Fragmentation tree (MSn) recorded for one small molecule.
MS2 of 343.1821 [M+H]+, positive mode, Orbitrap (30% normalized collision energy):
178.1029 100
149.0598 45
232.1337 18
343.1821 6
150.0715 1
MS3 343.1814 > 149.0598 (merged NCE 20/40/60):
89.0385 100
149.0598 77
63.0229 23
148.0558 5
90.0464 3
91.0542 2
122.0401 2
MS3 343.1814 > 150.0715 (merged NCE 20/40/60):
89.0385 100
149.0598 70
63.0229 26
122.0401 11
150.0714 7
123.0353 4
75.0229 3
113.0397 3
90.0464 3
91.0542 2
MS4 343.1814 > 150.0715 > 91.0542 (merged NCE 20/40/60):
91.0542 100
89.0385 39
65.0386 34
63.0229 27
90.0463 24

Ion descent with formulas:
C20H24FN2O2+ -(C11H15FN2)-> C9H9O2+
C20H24FN2O2+ -(C11H15NO2)-> C9H9FN+ -(C2H2FN)-> C7H7+
Top-ranked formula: C20H23FN2O2. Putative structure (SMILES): COCc1ccc(C(=O)NC2CCCN(c3ccccc3F)C2)cc1.
